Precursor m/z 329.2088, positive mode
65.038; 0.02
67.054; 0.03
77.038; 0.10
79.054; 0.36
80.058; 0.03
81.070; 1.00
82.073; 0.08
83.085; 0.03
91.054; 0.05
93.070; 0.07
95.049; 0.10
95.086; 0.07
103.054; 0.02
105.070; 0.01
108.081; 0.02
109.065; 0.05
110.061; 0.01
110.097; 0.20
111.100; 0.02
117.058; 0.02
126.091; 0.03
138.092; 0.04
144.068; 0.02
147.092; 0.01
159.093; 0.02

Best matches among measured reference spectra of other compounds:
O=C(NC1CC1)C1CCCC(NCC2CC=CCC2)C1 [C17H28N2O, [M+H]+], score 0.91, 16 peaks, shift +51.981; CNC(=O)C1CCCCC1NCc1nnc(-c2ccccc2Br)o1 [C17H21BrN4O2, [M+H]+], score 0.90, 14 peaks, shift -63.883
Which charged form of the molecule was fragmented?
[M+H]+
Q: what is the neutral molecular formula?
C17H24N6O
Determine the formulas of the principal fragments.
110.097 C7H12N+; 81.070 C6H9+; 79.054 C6H7+
Substructure-indicative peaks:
77.038 = phenyl
Output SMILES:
Cc1cccc(C)c1-n1nnnc1CNC1CCCCC1C(N)=O
Instrument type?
Bruker timsTOF Pro 2
Which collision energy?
60 eV
Collision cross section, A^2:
181.3
